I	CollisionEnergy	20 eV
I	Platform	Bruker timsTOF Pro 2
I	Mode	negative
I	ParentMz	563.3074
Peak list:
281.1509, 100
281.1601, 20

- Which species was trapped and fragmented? [2M-H]-
- Formula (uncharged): C14H22N2O4
